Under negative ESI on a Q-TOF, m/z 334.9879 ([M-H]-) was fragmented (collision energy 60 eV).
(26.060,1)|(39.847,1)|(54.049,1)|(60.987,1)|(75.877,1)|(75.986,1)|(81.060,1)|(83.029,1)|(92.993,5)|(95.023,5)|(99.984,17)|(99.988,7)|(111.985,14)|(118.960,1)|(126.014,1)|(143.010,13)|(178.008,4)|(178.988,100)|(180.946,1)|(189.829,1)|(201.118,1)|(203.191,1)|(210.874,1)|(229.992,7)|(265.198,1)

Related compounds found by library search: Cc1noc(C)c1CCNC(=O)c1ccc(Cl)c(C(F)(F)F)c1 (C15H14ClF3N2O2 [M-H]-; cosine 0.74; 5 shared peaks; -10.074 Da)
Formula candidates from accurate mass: C13H12ClF2O2PS (-0.1 ppm), C12H8ClF3N2O2S (+1.4 ppm), C8H7ClFN6O4P (+3.8 ppm), C7H4Cl2F2N10 (-4.1 ppm), C10H16Cl2FO3PS (+9.8 ppm); 113 CHNOPSFCl formulas within 10 ppm
So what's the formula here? C12H8ClF3N2O2S
Fragment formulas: 178.988 C7H3ClF3-, 111.985 C4H2NOS-
Resolved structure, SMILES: O=C(NCc1csc(=O)[nH]1)c1ccc(Cl)cc1C(F)(F)F
Compound: 4-chloro-N-[(2-oxo-2,3-dihydro-1,3-thiazol-4-yl)methyl]-2-(trifluoromethyl)benzamide
